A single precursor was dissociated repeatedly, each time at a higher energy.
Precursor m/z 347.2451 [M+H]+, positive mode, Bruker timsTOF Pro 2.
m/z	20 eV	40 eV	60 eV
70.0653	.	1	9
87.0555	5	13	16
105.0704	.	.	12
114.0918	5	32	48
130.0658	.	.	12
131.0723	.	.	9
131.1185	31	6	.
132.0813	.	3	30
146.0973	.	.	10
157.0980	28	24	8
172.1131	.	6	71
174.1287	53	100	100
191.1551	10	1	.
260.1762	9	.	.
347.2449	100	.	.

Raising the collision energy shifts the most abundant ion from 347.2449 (C19H31N4O2+) to 174.1287 (C12H16N+).
- Which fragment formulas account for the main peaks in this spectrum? 191.1551 C12H19N2+; 174.1287 C12H16N+; 172.1131 C12H14N+; 157.0980 C7H13N2O2+; 146.0973 C10H12N+; 132.0813 C9H10N+; 131.1185 C6H15N2O+; 130.0658 C9H8N+
- Predicted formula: C19H30N4O2
- Structure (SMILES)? C1CCCN1c1cccc(C(C)NC(=O)NCCN2CCOCC2)c1
